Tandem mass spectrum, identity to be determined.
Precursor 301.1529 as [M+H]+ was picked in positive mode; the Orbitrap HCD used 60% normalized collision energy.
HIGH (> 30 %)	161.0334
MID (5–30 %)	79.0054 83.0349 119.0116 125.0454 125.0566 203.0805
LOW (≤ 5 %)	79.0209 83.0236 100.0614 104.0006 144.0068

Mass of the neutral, [M+H]+ basis: 301.1529 - 1.0073 = 300.1456 Da
Filtering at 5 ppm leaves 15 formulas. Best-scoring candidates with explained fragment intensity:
C11H21N6O2P -2.5 ppm, 87%
C12H21ClN6O -3.0 ppm, 98%
C13H16N8O +3.1 ppm, 85%
C13H24F3O2P -3.3 ppm, 67%
C14H24ClF3O -3.8 ppm, 67%
Formula C12H21ClN6O matches the most product ion signal (-3.0 ppm, 5 rings plus double bonds).
Explaining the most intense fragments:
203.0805 C6H12ClN6+, loss of C6H10O
83.0236 C3H3N2O+, loss of C9H19ClN4
Fragmentation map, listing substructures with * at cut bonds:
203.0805 *NN(*)c1nc(Cl)nc(NC(C)C)n1
83.0236 *CN(*)NC(C)=O
Assigned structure CCCCN(NC(C)=O)c1nc(Cl)nc(NC(C)C)n1; molecular formula C12H21ClN6O.
